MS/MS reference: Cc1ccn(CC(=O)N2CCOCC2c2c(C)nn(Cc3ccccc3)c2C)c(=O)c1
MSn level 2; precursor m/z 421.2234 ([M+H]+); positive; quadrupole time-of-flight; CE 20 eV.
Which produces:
122.0603 : 34 "C7H8NO+" / 150.0552 : 999 "C8H8NO2+" / 193.0973 : 216 "C10H13N2O2+" / 229.1337 : 55 "C14H17N2O+" / 272.1760 : 357 "C16H22N3O+" / 421.2237 : 635 "C24H29N4O3+"
Ion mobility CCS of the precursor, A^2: 195.9
